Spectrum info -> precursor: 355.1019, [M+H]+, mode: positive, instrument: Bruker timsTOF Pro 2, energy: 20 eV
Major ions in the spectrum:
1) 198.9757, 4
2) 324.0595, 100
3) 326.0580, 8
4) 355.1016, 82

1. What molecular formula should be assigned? C16H23BrN2O2
2. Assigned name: 3-(3-bromo-4-methoxyphenyl)-1-{2-[(methylamino)methyl]pyrrolidin-1-yl}propan-1-one
3. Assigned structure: CNCC1CCCN1C(=O)CCc1ccc(OC)c(Br)c1
